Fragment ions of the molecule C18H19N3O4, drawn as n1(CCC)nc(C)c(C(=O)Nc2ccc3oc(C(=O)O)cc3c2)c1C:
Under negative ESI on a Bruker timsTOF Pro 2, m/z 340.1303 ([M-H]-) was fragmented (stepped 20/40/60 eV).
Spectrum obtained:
131.0376 12
132.0453 6
137.1083 2
158.0247 9
296.1412 100
CCS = 203.2
